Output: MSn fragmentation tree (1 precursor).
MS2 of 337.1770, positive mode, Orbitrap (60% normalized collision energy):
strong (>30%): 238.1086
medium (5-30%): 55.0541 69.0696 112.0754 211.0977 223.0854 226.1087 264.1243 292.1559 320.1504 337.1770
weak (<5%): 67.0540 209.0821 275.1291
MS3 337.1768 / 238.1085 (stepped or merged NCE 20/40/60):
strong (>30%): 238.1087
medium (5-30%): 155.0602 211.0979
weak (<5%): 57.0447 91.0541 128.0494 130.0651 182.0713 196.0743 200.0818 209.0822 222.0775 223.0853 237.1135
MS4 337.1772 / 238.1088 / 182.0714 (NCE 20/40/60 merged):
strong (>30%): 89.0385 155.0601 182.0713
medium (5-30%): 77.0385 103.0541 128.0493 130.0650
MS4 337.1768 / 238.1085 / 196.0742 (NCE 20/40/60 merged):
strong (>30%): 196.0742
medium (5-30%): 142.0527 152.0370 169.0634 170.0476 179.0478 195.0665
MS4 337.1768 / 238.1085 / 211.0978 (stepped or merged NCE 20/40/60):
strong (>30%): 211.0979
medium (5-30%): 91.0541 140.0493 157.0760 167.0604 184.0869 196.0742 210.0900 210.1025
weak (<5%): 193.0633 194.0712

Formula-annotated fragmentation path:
C18H21N6O+, minus C5H9NO gives C13H12N5+, minus C2H4N2 gives C11H8N3+
C18H21N6O+, minus C5H9NO gives C13H12N5+, minus C2H4N gives C11H8N4+
C18H21N6O+, minus C5H9NO gives C13H12N5+, minus CHN gives C12H11N4+
State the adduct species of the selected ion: [M+H]+
Top-ranked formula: C18H20N6O
Structure, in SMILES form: Cc1ccccc1-n1ncc2c(N3CCC(C(N)=O)CC3)ncnc21
